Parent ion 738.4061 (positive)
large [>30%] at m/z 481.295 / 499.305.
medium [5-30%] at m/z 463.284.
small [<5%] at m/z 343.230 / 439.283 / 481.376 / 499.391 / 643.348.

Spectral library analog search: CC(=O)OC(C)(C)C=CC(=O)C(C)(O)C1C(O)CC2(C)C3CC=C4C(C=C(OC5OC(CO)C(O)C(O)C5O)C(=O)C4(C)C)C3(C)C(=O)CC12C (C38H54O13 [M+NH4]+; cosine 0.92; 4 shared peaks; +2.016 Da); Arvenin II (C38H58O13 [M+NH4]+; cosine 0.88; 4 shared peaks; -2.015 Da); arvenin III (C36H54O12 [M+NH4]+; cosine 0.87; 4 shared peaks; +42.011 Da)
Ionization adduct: [M+NH4]+
What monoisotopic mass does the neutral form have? 720.3721
What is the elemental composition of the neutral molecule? C38H56O13
Identify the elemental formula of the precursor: C38H60NO13+
Identify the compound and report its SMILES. CC(=O)OC(C)(C)C=CC(=O)C(C)(O)C1C(O)CC2(C)C3CC=C4C(CC(OC5OC(CO)C(O)C(O)C5O)C(=O)C4(C)C)C3(C)C(=O)CC12C
Library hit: Arvenin I
MS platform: Orbitrap ID-X
Energy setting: 15% (normalized)
